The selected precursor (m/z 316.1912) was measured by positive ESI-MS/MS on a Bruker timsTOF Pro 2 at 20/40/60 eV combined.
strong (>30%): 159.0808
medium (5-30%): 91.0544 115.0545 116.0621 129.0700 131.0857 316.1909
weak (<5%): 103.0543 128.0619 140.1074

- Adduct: [M+H]+
- What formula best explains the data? C19H25NO3
- Inferred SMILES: Cc1ccc(C(=O)NC2CC(O)C23CCOCC3)c2c1CCC2
